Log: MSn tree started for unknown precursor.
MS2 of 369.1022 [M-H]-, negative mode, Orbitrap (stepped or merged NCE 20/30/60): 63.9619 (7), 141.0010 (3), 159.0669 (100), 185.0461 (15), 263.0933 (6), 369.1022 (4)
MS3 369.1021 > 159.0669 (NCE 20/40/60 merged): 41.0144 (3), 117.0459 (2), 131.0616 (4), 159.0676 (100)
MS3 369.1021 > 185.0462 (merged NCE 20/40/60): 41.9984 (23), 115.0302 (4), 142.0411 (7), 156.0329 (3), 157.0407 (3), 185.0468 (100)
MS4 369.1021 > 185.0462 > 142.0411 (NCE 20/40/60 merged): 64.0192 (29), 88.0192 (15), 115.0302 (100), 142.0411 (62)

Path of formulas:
C18H17N4O3S- -(C10H10O3S)-> C8H7N4-
C18H17N4O3S- -(C9H12O2S)-> C9H5N4O- -(CHNO)-> C8H4N3-
formula: C18H18N4O3S
smiles: CC(C)S(=O)(=O)c1ccccc1C(=O)Nc1cccc(-c2ncn[nH]2)c1
name: 2-(propane-2-sulfonyl)-N-[3-(4H-1,2,4-triazol-3-yl)phenyl]benzamide
